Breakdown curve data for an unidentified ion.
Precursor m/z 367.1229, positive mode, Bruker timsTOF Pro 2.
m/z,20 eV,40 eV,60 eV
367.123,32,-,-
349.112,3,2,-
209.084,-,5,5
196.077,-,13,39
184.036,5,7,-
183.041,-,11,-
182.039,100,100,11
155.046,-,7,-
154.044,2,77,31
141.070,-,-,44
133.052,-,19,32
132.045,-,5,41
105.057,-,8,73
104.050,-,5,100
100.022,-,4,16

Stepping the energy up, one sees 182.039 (C7H8N3OS+) lose its lead to 104.050 (C7H6N+).
Adduct	[M+H]+
Fragments	196.077 C13H10NO+, 182.039 C7H8N3OS+, 154.044 C6H8N3S+, 141.070 C11H9+, 132.045 C8H6NO+, 105.057 C7H7N+, 104.050 C7H6N+
Formula	C19H18N4O2S
Smiles	O=C(CSc1nncn1C1CC1)Nc1ccc(Oc2ccccc2)cc1
